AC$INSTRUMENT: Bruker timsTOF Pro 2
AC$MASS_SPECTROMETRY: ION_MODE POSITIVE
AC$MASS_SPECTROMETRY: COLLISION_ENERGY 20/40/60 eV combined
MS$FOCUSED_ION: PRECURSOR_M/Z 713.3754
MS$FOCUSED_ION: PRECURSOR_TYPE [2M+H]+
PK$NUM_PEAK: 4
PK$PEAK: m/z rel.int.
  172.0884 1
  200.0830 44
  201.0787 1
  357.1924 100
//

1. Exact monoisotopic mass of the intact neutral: 356.1848
2. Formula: C19H24N4O3
3. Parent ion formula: C38H49N8O6+
4. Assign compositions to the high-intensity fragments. 357.1924 C19H25N4O3+; 200.0830 C11H10N3O+
5. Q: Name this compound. 3-{1-[3-(4-phenyl-4H-1,2,4-triazol-3-yl)propanoyl]piperidin-3-yl}propanoic acid
6. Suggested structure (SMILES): O=C(O)CCC1CCCN(C(=O)CCc2nncn2-c2ccccc2)C1
